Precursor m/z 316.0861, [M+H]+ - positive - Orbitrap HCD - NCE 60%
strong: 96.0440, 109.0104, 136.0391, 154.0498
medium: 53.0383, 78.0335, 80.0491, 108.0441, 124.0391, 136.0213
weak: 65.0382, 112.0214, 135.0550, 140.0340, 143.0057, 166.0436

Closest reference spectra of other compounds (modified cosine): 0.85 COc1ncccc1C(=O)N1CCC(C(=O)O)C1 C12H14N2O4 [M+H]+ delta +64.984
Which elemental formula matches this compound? C14H13N5O2S
Enter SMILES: COc1ncccc1C(=O)NCc1cn(-c2ccsc2)nn1
